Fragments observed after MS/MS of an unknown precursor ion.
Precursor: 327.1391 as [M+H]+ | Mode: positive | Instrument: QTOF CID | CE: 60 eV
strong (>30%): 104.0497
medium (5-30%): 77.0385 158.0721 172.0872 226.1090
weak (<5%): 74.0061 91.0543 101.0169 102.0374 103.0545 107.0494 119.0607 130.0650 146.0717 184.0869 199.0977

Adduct [M+H]+ -> M = 327.1391 - 1.0073 = 326.1318 Da
Accurate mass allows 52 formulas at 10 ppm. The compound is C16H18N6S (+1.4 ppm, 11 rings plus double bonds).
What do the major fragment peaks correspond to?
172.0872 C10H10N3+, loss of C6H9N3S
158.0721 C9H8N3+, loss of C7H11N3S
77.0385 C6H5+, loss of C10H14N6S; phenyl
The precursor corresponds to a C16H18N6S species with structure CC(C)c1nsc(N2CCn3c(nnc3-c3ccccc3)C2)n1.
